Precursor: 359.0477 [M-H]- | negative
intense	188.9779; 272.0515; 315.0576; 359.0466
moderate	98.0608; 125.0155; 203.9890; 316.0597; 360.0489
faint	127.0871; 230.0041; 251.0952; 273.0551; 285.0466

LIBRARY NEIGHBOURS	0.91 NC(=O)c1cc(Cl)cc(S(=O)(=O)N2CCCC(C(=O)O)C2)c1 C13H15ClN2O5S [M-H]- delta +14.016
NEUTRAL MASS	360.0547
FORMULA	C14H17ClN2O5S
RDBE	7
NAME	3-[(3-carbamoylpiperidin-1-yl)sulfonyl]-5-chloro-4-methylbenzoic acid
SMILES	Cc1c(Cl)cc(C(=O)O)cc1S(=O)(=O)N1CCCC(C(N)=O)C1
INSTRUMENT	Bruker timsTOF Pro 2
COLLISION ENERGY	20/40/60 eV combined
CCS	172.6
